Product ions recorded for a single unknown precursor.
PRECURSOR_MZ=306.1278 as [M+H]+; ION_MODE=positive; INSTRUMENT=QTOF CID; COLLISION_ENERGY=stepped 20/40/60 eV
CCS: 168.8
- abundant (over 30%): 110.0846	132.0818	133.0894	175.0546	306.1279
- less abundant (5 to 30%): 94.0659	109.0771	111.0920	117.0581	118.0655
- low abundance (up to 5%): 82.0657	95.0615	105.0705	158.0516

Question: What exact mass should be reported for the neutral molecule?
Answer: 305.1198
Question: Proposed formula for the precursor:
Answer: C15H20N3O2S+
Question: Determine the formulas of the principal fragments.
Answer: 133.0894 C9H11N+; 132.0818 C9H10N+; 111.0920 C6H11N2+; 110.0846 C6H10N2+; 109.0771 C6H9N2+
Question: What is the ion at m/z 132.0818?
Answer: C9H10N+
Question: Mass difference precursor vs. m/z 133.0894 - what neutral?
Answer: C6H9N2O2S
Question: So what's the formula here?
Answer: C15H19N3O2S
Question: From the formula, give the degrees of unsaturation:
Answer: 8
Question: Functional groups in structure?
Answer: aniline nitrogen; sulfonamide; benzene ring; pyrazole
Question: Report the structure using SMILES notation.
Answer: Cc1cccc2c1CCN2S(=O)(=O)c1c(C)nn(C)c1C
Question: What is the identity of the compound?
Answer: 4-methyl-1-[(1,3,5-trimethyl-1H-pyrazol-4-yl)sulfonyl]-2,3-dihydro-1H-indole
